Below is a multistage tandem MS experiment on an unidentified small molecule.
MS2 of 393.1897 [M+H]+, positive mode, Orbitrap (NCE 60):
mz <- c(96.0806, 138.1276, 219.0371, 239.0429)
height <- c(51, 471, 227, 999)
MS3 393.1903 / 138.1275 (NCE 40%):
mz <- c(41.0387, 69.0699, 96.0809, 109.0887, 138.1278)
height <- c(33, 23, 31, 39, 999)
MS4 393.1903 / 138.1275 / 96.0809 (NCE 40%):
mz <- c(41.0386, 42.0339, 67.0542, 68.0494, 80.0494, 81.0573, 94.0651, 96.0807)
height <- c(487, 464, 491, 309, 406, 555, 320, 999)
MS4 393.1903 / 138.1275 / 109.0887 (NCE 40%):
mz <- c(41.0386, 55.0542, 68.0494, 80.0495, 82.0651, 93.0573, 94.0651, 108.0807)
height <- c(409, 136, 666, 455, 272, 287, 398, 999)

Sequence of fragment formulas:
C20H24F3N4O+, minus C11H8F3N3O gives C9H16N+, minus C3H6 gives C6H10N+
C20H24F3N4O+, minus C11H8F3N3O gives C9H16N+, minus C2H5 gives C7H11N+
What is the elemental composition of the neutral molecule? C20H23F3N4O
Structure, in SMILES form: O=C(NCC1CCN(C2CC2)CC1)c1cnn(-c2ccccc2)c1C(F)(F)F
